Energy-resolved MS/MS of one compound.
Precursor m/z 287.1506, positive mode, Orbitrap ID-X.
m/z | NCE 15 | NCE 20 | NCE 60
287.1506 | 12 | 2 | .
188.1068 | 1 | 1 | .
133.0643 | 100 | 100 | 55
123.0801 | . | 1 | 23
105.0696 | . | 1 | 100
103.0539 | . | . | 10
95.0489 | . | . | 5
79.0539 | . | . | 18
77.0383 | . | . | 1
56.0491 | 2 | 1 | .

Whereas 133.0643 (C9H9O+) is the most intense fragment under gentle conditions, 105.0696 (C8H9+) prevails under harsh ones.
{"adduct": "[M+H]+", "fragments": "133.0643 C9H9O+, 105.0696 C8H9+, 103.0539 C8H7+", "formula": "C15H18N4O2", "smiles": "Cc1ccc(C)c(C(=O)N2CC(n3cc(CO)nn3)C2)c1"}
